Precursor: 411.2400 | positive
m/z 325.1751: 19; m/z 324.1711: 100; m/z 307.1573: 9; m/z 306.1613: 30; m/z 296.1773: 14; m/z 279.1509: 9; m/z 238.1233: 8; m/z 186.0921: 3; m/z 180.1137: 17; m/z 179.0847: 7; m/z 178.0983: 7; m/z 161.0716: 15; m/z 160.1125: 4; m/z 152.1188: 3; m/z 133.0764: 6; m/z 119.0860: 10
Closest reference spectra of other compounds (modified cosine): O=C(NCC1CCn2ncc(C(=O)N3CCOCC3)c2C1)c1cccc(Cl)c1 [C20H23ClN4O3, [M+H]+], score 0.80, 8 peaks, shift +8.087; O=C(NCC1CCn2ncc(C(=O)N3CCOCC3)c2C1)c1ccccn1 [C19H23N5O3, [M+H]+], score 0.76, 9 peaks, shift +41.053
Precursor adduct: [M+H]+
Q: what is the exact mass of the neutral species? 410.2318
Formulas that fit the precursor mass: C23H30N4O3 (+2.3 ppm), C18H36F2N4S2 (-5.4 ppm), C18H39ClN4S2 (+5.5 ppm); 68 CHNOPSFCl formulas within 10 ppm
So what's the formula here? C23H30N4O3
SMILES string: CCc1ccc(CC(=O)NCC2CCn3ncc(C(=O)N4CCOCC4)c3C2)cc1
Instrument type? Bruker timsTOF Pro 2
Collision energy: 40 eV
Collision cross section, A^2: 201.1
